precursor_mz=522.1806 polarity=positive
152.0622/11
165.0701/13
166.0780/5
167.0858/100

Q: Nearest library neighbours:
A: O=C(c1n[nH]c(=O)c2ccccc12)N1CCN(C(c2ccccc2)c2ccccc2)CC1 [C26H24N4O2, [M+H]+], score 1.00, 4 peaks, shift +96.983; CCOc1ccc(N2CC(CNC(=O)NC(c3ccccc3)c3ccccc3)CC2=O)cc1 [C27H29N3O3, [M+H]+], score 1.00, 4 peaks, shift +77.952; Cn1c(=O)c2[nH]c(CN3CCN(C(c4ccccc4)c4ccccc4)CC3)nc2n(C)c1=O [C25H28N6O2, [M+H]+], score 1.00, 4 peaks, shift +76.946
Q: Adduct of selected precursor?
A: [M+H]+
Q: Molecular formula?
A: C28H28ClN3O5
Q: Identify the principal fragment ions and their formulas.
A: 167.0858 C13H11+, 166.0780 C13H10+, 165.0701 C13H9+
Q: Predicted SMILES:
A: O=C(COCC(=O)N1CCN(C(c2ccccc2)c2ccccc2)CC1)Nc1ccc(Cl)cc1C(=O)O
Q: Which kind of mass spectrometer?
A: Orbitrap ID-X
Q: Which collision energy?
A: NCE 60%
